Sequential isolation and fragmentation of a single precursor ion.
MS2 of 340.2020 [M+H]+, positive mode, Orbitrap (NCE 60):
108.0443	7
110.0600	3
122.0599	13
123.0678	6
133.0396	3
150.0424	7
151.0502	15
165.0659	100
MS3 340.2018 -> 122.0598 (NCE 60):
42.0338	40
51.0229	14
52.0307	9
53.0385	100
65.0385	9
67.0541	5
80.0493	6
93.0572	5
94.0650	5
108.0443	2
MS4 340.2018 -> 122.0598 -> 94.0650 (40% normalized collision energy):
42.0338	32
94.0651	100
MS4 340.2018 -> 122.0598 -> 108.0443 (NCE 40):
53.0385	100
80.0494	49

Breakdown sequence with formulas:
C20H26N3O2+ -(C13H18N2O)-> C7H8NO+ -(CO)-> C6H8N+
C20H26N3O2+ -(C13H18N2O)-> C7H8NO+ -(CH2)-> C6H6NO+
FORMULA	C20H25N3O2
SMILES	c1ccccc1C1CCC(NC(=O)NCc2ccc(OC)nc2)CC1
